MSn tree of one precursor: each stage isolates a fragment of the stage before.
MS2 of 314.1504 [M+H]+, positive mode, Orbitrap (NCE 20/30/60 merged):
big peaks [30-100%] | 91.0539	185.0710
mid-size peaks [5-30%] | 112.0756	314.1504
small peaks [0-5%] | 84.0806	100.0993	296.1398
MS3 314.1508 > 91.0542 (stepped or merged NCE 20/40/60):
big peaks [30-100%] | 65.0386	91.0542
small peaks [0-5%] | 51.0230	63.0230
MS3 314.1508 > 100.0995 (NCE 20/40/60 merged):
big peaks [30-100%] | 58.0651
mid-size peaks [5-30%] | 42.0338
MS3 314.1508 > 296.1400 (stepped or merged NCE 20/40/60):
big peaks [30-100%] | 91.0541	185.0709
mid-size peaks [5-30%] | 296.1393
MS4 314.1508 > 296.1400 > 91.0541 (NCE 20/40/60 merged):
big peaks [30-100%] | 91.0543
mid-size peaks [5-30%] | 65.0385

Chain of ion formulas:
C17H20N3O3+ -(C10H13N3O3)-> C7H7+
C17H20N3O3+ -(H2O)-> C17H18N3O2+ -(C10H11N3O2)-> C7H7+
1. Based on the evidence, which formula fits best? C17H19N3O3
2. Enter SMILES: OC(=O)C1CCCN(C(=O)c2cnn(Cc3ccccc3)c2)C1
